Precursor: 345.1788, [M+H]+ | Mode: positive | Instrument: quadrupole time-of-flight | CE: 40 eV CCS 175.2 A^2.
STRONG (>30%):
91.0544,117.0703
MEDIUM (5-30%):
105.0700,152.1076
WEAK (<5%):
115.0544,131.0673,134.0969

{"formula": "C17H23F3N2O2", "fragments": "117.0703 C9H9+; 105.0700 C8H9+; 91.0544 C7H7+", "smiles": "O=C(NC(CO)Cc1ccccc1)NC1CCCC(C(F)(F)F)C1"}
